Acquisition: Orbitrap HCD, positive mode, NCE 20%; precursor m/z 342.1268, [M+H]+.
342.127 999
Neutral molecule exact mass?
341.1200
Which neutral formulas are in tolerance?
C16H13F2N7 (-1.5 ppm), C15H17F2N3O4 (+2.4 ppm), C12H25Cl2N5S (-3.7 ppm), C13H14F3N7O (-4.9 ppm); 33 CHNOPSFCl formulas within 5 ppm
What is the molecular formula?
C16H13F2N7
